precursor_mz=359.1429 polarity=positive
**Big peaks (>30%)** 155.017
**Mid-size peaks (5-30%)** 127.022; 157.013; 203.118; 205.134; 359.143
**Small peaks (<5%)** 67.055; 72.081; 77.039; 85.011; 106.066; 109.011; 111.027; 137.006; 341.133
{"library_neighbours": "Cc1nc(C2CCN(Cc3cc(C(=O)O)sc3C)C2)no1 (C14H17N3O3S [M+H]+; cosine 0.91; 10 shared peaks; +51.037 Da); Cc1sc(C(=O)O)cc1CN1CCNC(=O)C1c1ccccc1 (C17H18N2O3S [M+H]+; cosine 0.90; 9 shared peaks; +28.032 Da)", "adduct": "[M+H]+", "formula": "C19H22N2O3S", "smiles": "CCN(Cc1cc(C(=O)O)sc1C)C1CCN(c2ccccc2)C1=O", "instrument": "Bruker timsTOF Pro 2", "collision_energy": "20/40/60 eV combined", "ccs": "187.6"}
